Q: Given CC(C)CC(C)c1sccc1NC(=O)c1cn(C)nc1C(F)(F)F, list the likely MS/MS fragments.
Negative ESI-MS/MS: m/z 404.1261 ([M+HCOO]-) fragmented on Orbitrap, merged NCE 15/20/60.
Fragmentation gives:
{"mzs": [358.119, 149.033, 109.020, 44.998, 193.022, 68.995, 129.027, 208.079], "intensities": [100.0, 56.8, 10.2, 7.3, 2.7, 2.7, 2.6, 2.1]}
